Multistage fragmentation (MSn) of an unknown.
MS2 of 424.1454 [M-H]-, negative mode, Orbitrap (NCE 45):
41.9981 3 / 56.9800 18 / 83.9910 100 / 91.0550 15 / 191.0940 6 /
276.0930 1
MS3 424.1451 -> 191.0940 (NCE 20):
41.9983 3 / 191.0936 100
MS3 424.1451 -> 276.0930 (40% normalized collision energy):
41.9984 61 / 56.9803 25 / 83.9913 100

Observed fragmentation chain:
C21H22N5O3S- -(C12H11NO2S)-> C9H11N4O-
C21H22N5O3S- -(C9H8O2)-> C12H14N5OS-
formula	C21H23N5O3S
smiles	O=C(c1cncs1)N1CCC(Cc2cn(CCc3ccccc3)nn2)(C(=O)O)CC1
